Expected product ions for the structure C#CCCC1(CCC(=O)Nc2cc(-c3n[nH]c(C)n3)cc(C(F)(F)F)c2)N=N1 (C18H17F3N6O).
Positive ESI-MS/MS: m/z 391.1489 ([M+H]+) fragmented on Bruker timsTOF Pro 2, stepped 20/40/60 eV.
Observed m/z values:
<peaks>
77.039 : 49
91.055 : 30
93.070 : 25
95.086 : 40
215.067 : 22
221.064 : 36
226.059 : 80
241.071 : 40
242.077 : 35
243.085 : 61
269.065 : 100
363.144 : 90
</peaks>
Ion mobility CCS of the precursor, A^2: 193.5
